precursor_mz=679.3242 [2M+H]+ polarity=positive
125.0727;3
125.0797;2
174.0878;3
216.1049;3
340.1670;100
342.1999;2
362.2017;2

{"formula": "C19H21N3O3", "groups": "amide, alcohol, benzene ring, pyridine", "smiles": "CC(=O)N1CC(CCC(=O)Nc2cnccc2CO)c2ccccc21", "instrument": "Bruker timsTOF Pro 2", "collision_energy": "40 eV", "ccs": "241.9"}
